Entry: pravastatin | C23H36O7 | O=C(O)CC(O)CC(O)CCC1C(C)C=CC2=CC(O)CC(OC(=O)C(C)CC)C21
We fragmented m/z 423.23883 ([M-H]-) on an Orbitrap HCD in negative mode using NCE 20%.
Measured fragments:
<mz>59.01335 85.02902 101.06034 199.11229 285.14792 303.15888 321.16934 423.23740</mz>
<intensity>64 22 45 6 3 83 100 65</intensity>
